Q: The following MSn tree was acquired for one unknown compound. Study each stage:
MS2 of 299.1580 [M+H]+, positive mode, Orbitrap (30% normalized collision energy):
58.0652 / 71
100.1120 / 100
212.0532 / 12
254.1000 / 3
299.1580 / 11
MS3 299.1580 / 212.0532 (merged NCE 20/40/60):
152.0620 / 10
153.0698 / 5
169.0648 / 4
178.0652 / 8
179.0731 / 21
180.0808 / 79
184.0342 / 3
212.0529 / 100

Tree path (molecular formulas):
C18H23N2S+, minus C5H13N gives C13H10NS+
{"formula": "C18H22N2S", "class": "Phenothiazines", "smiles": "CC(CN(C)C)CN1c2ccccc2Sc2ccccc21", "name": "trimeprazine"}
